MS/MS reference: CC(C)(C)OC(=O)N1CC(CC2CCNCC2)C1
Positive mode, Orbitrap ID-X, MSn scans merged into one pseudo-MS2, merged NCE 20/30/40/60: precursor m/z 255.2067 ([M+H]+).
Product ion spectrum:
**S (30-100%)** 155.1542 199.1440
**M (5-30%)** 122.0963 135.0107 138.1277 181.1336 255.2067
